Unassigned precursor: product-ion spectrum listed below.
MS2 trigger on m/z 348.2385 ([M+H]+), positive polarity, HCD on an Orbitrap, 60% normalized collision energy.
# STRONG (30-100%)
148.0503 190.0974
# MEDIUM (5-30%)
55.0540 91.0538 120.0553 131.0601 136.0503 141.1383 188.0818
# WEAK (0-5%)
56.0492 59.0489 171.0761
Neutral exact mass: 347.2321. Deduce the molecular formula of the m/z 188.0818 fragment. C10H10N3O+. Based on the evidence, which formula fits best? C18H29N5O2. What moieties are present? alcohol, tertiary amine, aniline nitrogen, urea, pyridine, piperazine, pyrrolidine. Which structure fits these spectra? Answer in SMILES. CC(C)(O)CN1CCN(C(=O)Nc2cccnc2N2CCCC2)CC1.
